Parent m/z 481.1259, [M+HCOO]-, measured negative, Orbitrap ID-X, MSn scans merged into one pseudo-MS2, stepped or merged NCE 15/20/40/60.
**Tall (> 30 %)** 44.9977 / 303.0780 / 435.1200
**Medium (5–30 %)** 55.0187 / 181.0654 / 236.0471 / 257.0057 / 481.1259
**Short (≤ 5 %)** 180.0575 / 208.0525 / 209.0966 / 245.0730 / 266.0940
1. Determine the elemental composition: C22H25ClO7
2. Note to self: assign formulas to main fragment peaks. 435.1200 C22H24ClO7-, 303.0780 C17H16ClO3-, 181.0654 C13H9O-
3. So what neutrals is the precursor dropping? CH2O2 (formic acid from the adduct) to 435.1200
4. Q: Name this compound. Ertugliflozin
5. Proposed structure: c1(Cl)ccc(C23OCC(CO)(O2)C(O)C(O)C3O)cc1Cc1ccc(OCC)cc1
